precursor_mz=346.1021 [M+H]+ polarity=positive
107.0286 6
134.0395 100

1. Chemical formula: C17H16FN3O2S
2. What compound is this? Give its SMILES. N#Cc1ccc(F)c(CSc2nc(O)cc(=O)n2C2CCCC2)c1
3. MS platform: Orbitrap ID-X
4. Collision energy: 60% (normalized)
